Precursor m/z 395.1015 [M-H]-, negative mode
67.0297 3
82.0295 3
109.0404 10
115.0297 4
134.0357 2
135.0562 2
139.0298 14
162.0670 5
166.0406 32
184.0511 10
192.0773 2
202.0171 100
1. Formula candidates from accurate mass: C19H22ClFN2O2S (+3.3 ppm), C19H17ClN6O2 (-3.5 ppm), C16H20N4O6S (-4.0 ppm); 94 CHNOPSFCl formulas within 5 ppm
2. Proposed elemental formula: C19H17ClN6O2
3. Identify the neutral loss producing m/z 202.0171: C9H11N3O2
4. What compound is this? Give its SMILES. CC(=O)c1cc(C(=O)NC(C)Cn2ccc(-c3ccc(C#N)c(Cl)c3)n2)[nH]n1
5. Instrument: Orbitrap ID-X
6. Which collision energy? NCE 60
